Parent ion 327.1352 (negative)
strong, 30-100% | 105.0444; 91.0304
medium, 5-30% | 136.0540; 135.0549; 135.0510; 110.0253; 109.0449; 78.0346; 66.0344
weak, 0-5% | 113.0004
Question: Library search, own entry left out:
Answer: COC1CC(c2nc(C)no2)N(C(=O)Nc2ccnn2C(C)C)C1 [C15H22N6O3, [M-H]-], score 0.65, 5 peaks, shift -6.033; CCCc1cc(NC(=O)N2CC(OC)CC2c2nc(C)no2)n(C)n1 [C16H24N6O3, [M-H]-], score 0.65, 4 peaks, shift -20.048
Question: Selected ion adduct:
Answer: [M-H]-
Question: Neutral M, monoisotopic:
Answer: 328.1423
Question: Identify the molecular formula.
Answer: C18H20N2O4
Question: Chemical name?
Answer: 4-[1-(2-phenylethyl)-1H-pyrrole-2-carbonyl]morpholine-2-carboxylic acid
Question: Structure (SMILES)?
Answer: O=C(O)C1CN(C(=O)c2cccn2CCc2ccccc2)CCO1
Question: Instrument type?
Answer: Bruker timsTOF Pro 2
Question: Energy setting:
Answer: 60 eV
Question: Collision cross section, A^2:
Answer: 176.8
